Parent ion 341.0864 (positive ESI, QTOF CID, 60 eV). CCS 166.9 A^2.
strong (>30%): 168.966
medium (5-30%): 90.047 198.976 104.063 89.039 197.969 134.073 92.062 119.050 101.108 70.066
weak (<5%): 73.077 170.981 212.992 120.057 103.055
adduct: [M+H]+
formula: C15H21BrN2O2
groups: amide; methoxy; secondary amine; benzene ring; pyrrolidine; aryl bromide
smiles: COc1ccc(Br)cc1CCC(=O)N(C)C1CCNC1
